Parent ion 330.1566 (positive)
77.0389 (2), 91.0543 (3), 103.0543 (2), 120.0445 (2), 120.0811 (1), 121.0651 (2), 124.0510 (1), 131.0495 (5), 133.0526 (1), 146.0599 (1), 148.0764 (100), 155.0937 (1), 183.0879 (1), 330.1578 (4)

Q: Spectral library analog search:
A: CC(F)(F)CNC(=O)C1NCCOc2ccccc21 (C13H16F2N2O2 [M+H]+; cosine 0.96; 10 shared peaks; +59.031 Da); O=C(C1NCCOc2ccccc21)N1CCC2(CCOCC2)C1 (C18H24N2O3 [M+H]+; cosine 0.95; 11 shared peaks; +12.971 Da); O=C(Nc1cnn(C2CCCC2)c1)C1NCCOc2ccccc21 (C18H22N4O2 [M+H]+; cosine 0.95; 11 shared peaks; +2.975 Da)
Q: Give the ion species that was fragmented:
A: [M+H]+
Q: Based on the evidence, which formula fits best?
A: C16H19N5O3
Q: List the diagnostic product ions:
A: 91.0543 = benzyl/tropylium
Q: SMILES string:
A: CNC(=O)Cn1cc(NC(=O)C2NCCOc3ccccc32)cn1
Q: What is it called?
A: N-{1-[(methylcarbamoyl)methyl]-1H-pyrazol-4-yl}-2,3,4,5-tetrahydro-1,4-benzoxazepine-5-carboxamide
Q: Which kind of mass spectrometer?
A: Bruker timsTOF Pro 2
Q: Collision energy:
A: 20/40/60 eV combined
Q: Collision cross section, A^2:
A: 185.6
